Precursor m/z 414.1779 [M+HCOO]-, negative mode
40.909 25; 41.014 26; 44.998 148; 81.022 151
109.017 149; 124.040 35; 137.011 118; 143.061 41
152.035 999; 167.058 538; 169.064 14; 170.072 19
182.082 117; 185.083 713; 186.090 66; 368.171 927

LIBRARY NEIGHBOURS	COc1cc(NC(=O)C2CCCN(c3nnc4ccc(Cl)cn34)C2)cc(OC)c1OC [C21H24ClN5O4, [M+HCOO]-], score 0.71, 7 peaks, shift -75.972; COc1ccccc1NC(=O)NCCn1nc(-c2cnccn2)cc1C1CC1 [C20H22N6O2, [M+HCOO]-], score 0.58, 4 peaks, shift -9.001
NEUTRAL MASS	369.1801
FORMULA	C19H23N5O3
FRAGMENTS	368.171 C19H22N5O3-, 186.090 C10H10N4-, 182.082 C9H12NO3-, 143.061 C9H7N2-
NEUTRAL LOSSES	CH2O2 (formic acid from the adduct) to 368.171
CLASS	Benzodiazines
NAME	trimetrexate
SMILES	COc1cc(NCc2ccc3nc(N)nc(N)c3c2C)cc(OC)c1OC
INSTRUMENT	Orbitrap ID-X, MSn scans merged into one pseudo-MS2
COLLISION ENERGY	stepped or merged NCE 15/20/40/60
